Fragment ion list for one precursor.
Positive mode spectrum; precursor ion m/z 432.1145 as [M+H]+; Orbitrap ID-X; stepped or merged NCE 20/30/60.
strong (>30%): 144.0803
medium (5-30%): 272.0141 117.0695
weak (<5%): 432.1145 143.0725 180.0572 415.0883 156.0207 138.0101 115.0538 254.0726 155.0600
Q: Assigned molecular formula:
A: C21H22ClN3O3S
Q: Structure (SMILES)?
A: c1(CCNC(=O)c2ccc(Cl)c(N3CCCCS3(=O)=O)c2)c[nH]c2ccccc12
